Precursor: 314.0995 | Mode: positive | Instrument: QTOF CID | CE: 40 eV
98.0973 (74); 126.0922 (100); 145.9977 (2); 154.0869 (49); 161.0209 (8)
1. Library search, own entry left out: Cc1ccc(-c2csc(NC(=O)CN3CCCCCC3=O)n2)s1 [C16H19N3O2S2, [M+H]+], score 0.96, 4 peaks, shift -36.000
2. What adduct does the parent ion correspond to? [M+H]+
3. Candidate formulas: C13H19N3O2S2 (+1.1 ppm), C8H11F4N7O2 (+3.8 ppm), C14H20NO3PS (+6.6 ppm), C24H11N (+9.8 ppm); 53 CHNOPSFCl formulas within 10 ppm
4. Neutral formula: C13H19N3O2S2
5. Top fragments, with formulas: 161.0209 C5H9N2S2+, 154.0869 C8H12NO2+, 126.0922 C7H12NO+, 98.0973 C6H12N+
6. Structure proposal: CSc1sc(NC(=O)CN2CCCCCC2=O)nc1C
7. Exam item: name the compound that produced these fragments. N-[4-methyl-5-(methylsulfanyl)-1,3-thiazol-2-yl]-2-(2-oxoazepan-1-yl)acetamide
